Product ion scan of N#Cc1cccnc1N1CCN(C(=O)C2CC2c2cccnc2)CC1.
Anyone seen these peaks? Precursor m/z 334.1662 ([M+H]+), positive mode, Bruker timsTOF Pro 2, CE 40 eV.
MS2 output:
Dominant, above 30% of base peak: m/z 146.0605 [C9H8NO+]	118.0657 [C8H8N+]	146.0722 [C8H8N3+]
Intermediate, 5-30%: m/z 91.0550 [C7H7+]	117.0580 [C8H7N+]	189.1140 [C10H13N4+]
Minor, below 5%: m/z 128.0502 [C9H6N+]	92.0539
Ion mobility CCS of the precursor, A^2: 177.9
